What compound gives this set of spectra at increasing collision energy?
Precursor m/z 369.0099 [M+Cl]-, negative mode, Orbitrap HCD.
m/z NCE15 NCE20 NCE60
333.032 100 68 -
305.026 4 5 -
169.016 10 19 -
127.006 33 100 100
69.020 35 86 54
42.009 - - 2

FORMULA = C13H11ClN6OS
SMILES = O=C(CC(c1ccsc1)n1cnnn1)Nc1ccc(Cl)cn1
